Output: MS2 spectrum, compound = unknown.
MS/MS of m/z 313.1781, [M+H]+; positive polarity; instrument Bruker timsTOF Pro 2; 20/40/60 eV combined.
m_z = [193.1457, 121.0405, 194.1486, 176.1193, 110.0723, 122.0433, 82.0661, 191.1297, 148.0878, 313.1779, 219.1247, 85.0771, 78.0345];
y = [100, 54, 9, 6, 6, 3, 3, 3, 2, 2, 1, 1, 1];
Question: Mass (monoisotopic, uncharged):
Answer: 312.1699
Question: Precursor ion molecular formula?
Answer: C16H21N6O+
Question: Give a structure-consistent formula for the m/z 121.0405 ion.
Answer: C6H5N2O+
Question: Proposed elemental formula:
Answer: C16H20N6O
Question: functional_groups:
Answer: urea; pyridine; piperidine
Question: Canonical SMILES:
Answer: O=C(Nc1cccnc1)N1CCC(c2nnc3n2CCC3)CC1
